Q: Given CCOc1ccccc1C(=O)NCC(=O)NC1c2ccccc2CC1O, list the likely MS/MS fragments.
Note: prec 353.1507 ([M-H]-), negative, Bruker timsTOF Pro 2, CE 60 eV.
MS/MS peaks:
MZ	rel_int	Annotation
93.0351	1.00	C6H5O-
102.0353	0.17	C7H4N-
115.0545	0.20	C9H7-
118.0293	0.46	C7H4NO-
121.0294	0.09	C7H5O2-
130.0659	0.17	C9H8N-
136.0397	0.40	C7H6NO2-
140.0503	0.22	C10H6N-
150.0557	0.18	C8H8NO2-
175.0507	0.38	C9H7N2O2-
187.0877	0.16	C11H11N2O-
193.0619	0.13	C9H9N2O3-
